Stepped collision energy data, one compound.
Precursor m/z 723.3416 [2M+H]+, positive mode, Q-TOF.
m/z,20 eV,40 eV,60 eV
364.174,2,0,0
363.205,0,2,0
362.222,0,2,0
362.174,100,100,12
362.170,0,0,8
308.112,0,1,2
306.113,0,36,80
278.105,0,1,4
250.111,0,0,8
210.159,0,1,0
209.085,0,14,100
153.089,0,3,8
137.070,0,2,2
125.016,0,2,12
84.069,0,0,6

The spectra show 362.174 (C18H25ClN5O+) as the strongest signal at low energy, with 209.085 (C11H14ClN2+) taking its place at high energy.
FORMULA	C18H24ClN5O
SMILES	CC(C)(C)n1cc(C(=O)N2CCN(Cc3cccc(Cl)c3)CC2)nn1
